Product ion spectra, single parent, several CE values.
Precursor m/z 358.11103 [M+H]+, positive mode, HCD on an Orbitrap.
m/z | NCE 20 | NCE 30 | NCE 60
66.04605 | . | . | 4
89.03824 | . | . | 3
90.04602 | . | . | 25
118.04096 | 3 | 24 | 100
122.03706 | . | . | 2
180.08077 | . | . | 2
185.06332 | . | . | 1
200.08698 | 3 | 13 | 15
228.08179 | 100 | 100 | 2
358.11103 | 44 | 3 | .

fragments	228.08179 C14H11FNO+, 200.08698 C13H11FN+
formula	C19H17ClFN3O
name	4-[(4-chloro-3,5-dimethyl-1H-pyrazol-1-yl)methyl]-N-(2-fluorophenyl)benzamide
smiles	Cc1nn(Cc2ccc(C(=O)Nc3ccccc3F)cc2)c(C)c1Cl
